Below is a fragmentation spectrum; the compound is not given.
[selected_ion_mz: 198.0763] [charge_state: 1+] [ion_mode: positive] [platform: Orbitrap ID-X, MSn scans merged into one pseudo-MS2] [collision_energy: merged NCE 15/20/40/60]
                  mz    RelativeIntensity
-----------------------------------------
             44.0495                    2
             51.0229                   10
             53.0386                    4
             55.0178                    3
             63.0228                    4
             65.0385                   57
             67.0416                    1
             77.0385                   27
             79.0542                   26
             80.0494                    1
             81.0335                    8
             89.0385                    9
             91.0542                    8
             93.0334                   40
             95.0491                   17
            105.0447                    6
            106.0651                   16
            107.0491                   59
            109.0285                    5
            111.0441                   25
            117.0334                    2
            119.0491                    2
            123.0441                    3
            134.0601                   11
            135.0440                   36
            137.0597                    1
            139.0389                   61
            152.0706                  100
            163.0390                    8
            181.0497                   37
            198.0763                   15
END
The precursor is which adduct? [M+H]+. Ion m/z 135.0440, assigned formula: C8H7O2+. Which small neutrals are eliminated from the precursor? H3N (ammonia) to 181.0497; CH2O2 (formic acid (or H2O + CO)) to 152.0706. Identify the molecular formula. C9H11NO4. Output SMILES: NC(Cc1ccc(O)c(O)c1)C(=O)O. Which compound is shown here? Dl-dopa.
